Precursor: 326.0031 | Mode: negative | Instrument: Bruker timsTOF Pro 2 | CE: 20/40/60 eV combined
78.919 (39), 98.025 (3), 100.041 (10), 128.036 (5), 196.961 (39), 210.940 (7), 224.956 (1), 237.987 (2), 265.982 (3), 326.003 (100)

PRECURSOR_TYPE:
[M-H]-
Assigned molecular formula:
C13H14BrNO4
Fragment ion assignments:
210.940 C8H4BrO2-, 196.961 C8H6BrO-, 128.036 C5H6NO3-, 100.041 C4H6NO2-, 98.025 C4H4NO2-, 78.919 Br-
What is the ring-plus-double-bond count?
7
Q: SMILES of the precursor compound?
O=C(NC1COCC1O)C1COc2ccc(Br)cc21
